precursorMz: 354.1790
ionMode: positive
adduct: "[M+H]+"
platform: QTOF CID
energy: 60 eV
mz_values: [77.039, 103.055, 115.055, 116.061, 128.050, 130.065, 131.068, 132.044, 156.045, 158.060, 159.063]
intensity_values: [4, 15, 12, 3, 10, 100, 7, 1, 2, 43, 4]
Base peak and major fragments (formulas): 158.060 C10H8NO+, 130.065 C9H8N+, 128.050 C9H6N+. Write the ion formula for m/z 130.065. C9H8N+. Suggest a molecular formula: C18H22F3N3O. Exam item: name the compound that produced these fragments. 3-{[2,2-dimethyl-4-(2,2,2-trifluoroethyl)piperazin-1-yl]methyl}-1,2-dihydroquinolin-2-one. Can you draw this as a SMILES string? CC1(C)CN(CC(F)(F)F)CCN1Cc1cc2ccccc2[nH]c1=O.
